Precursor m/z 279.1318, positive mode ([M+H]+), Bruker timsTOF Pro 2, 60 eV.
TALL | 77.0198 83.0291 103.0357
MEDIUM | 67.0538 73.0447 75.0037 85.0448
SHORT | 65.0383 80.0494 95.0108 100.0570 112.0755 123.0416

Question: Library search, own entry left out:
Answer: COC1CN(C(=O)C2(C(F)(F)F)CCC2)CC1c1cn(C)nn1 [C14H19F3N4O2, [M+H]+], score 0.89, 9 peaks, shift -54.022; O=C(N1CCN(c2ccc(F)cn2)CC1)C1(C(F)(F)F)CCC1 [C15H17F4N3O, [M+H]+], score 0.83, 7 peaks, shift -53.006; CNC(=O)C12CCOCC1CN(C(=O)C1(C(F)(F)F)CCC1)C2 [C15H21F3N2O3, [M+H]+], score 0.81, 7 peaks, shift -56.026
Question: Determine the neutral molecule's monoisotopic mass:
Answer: 278.1242
Question: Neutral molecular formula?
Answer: C12H17F3N2O2
Question: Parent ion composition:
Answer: C12H18F3N2O2+
Question: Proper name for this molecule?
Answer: rac-(1R,3S)-3-[1-(trifluoromethyl)cyclobutaneamido]cyclopentane-1-carboxamide
Question: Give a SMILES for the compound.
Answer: NC(=O)C1CCC(NC(=O)C2(C(F)(F)F)CCC2)C1
